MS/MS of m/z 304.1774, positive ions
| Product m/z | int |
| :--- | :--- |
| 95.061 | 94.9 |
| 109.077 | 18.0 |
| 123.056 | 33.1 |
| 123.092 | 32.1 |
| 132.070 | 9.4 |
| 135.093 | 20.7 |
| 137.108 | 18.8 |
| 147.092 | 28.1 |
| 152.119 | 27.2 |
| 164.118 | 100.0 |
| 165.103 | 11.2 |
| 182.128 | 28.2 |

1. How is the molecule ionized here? [M+H]+
2. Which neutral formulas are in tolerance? C7H23ClFN9O (+1.0 ppm), C15H21N5O2 (+2.0 ppm), C14H26ClN3O2 (-4.1 ppm), C10H22ClN9 (+4.8 ppm), C10H19F2N9 (-10.0 ppm); 14 CHNOPSFCl formulas within 10 ppm
3. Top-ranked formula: C15H21N5O2
4. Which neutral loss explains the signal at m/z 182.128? C6H6N2O
5. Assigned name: N-[(2R,3S)-2-(1,5-dimethyl-1H-pyrazol-4-yl)oxolan-3-yl]-2-(5-methyl-1H-pyrazol-3-yl)acetamide
6. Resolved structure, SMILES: Cc1cc(CC(=O)NC2CCOC2c2cnn(C)c2C)n[nH]1
7. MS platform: Bruker timsTOF Pro 2
8. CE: 40 eV
9. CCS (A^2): 165.9
